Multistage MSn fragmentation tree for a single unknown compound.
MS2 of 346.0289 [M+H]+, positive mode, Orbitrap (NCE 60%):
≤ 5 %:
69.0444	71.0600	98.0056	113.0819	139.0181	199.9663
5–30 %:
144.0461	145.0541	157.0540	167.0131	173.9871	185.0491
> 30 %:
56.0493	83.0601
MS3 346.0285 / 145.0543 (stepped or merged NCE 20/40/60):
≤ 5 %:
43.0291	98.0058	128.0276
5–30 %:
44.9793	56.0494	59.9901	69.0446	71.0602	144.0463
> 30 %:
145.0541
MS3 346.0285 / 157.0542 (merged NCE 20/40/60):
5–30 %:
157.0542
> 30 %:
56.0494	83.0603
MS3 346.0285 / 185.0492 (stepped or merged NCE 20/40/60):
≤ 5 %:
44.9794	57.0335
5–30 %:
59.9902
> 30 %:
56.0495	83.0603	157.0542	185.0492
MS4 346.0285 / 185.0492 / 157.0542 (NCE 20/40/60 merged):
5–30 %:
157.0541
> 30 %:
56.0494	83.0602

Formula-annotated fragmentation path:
C12H14Cl2N5OS+, minus C8H5Cl2NO gives C4H9N4S+
C12H14Cl2N5OS+, minus C7H5Cl2NO gives C5H9N4S+
C12H14Cl2N5OS+, minus C6H5Cl2N gives C6H9N4OS+, minus CO gives C5H9N4S+
{"formula": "C12H13Cl2N5OS", "smiles": "O=C(CSc1nnc(CC)n1N)Nc1cc(Cl)cc(Cl)c1", "name": "2-[(4-amino-5-ethyl-4H-1,2,4-triazol-3-yl)sulfanyl]-N-(3,5-dichlorophenyl)acetamide"}
